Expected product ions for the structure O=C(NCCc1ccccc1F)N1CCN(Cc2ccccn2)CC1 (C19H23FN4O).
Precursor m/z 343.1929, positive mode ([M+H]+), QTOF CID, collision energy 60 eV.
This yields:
Big peaks (> 30 %): [70.065 [C4H8N+], 92.050, 99.092 [C5H11N2+], 135.092]
Mid-size peaks (5–30 %): [77.039 [C6H5+], 80.050 [C5H6N+], 83.061 [C4H7N2+], 84.068 [C4H8N2+], 85.076 [C4H9N2+], 94.065 [C6H8N+], 103.055 [C8H7+], 106.066, 118.066 [C8H8N+], 121.076 [C7H9N2+], 123.061 [C8H8F+], 133.077, 134.083 [C8H10N2+], 178.135]
